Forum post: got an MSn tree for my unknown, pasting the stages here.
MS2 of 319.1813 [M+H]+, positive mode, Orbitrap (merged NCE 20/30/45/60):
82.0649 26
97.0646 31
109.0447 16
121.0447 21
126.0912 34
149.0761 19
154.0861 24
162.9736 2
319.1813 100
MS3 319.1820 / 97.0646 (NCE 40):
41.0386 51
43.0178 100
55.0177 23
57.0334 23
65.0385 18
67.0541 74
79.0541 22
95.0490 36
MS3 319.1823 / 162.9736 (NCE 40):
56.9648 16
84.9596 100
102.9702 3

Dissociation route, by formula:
C18H24FN2O2+, minus C12H15FN2O gives C6H9O+
Q: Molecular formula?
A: C18H23FN2O2
Q: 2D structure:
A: O=C(NCC1(c2ccc(F)cc2)CC1)C12CNCC1CCOC2
